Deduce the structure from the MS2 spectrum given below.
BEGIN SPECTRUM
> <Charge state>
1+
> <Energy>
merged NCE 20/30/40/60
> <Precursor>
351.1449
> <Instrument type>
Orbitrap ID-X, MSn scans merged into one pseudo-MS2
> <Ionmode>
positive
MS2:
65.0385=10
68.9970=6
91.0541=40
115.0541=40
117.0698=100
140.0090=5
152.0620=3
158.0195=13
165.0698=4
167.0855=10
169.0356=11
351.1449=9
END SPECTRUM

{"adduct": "[M+H]+", "precursor_ion": "C19H19N4O3+", "fragments": "117.0698 C9H9+; 115.0541 C9H7+; 91.0541 C7H7+", "formula": "C19H18N4O3", "groups": "amide; benzene ring", "smiles": "O=c1[nH]c(=O)[nH]nc1C(=O)NCCC(c1ccccc1)c1ccccc1", "name": "N-(3,3-diphenylpropyl)-3,5-dioxo-2,3,4,5-tetrahydro-1,2,4-triazine-6-carboxamide"}
